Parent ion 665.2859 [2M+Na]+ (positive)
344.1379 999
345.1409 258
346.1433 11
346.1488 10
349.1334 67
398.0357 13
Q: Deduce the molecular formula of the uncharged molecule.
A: C19H19N3O2
Q: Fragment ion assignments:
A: 344.1379 C19H19N3NaO2+
Q: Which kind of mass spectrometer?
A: Bruker timsTOF Pro 2
Q: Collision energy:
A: 20 eV
Q: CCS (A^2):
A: 249.7
